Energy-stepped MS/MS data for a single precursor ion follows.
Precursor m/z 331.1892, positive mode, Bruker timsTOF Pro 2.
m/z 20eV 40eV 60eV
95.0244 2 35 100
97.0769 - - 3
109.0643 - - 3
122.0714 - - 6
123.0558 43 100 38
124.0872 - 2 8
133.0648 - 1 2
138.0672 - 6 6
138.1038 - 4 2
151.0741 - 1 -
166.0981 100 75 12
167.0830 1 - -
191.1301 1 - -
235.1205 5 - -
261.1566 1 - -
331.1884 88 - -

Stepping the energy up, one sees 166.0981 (C8H12N3O+) lose its lead to 95.0244 (C4H3N2O+).
1. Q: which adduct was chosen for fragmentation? [M+H]+
2. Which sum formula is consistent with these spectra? C16H22N6O2
3. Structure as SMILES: CCn1cc(C(=O)N2CCOC(c3ccnc(N(C)C)n3)C2)cn1
4. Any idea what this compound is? 4-[4-(1-ethyl-1H-pyrazole-4-carbonyl)morpholin-2-yl]-N,N-dimethylpyrimidin-2-amine
